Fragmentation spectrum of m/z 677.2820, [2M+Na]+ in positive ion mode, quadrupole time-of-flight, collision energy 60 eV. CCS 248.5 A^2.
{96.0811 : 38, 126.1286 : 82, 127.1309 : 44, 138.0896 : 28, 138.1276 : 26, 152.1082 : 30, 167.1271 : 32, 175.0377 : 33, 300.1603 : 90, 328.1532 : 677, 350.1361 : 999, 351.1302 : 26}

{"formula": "C19H21NO4", "precursor_ion": "C38H42N2NaO8+", "fragments": "350.1361 C19H21NNaO4+; 126.1286 C8H16N+; 96.0811 C6H10N+", "smiles": "O=C(COc1ccc2ccc(=O)oc2c1)N1CCCC(C2CC2)C1"}
